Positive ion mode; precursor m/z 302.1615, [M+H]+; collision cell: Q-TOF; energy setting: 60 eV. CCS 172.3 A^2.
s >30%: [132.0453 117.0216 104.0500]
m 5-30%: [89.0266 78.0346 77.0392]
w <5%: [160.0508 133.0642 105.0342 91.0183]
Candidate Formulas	C15H19N5O2 (+1.2 ppm), C12H23ClF3N3 (+3.2 ppm), C9H21F2N5O4 (-6.4 ppm), C8H24FN7S2 (+7.8 ppm); 22 CHNOPSFCl formulas within 10 ppm
Formula	C15H19N5O2
Diagnostic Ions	105.0342 = benzoyl; 77.0392 = phenyl
Rdbe	9
Smiles	CCN1CCCN(C(=O)c2ccc3c(c2)nnn3C)CC1=O
